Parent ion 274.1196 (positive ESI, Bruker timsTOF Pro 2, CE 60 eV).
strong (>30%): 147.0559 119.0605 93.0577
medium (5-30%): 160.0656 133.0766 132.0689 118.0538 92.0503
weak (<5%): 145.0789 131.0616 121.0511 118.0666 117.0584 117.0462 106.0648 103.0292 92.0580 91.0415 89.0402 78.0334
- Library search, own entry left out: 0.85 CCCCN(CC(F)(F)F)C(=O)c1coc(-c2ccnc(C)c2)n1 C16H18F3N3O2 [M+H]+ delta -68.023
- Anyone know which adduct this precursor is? [M+H]+
- Formula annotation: C14H15N3O3
- Ion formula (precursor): C14H16N3O3+
- Interpreted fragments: 160.0656 C9H8N2O+, 147.0559 C8H7N2O+, 133.0766 C8H9N2+, 132.0689 C8H8N2+, 119.0605 C7H7N2+, 118.0538 C7H6N2+, 93.0577 C6H7N+, 92.0503 C6H6N+
- Tentative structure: Cc1cc(-c2nc(C(=O)N3CCC3CO)co2)ccn1
